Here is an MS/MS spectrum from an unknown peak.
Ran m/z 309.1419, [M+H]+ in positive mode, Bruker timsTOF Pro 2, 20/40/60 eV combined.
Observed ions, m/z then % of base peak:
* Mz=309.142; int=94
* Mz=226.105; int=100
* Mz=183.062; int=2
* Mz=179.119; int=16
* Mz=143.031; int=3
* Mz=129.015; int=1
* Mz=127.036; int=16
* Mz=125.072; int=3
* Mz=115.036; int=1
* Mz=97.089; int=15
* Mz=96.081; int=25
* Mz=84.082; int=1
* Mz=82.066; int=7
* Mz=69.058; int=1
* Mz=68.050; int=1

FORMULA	C16H18F2N2O2
SMILES	Cc1cc(CN2CCC(Oc3ccc(F)cc3F)CC2)no1
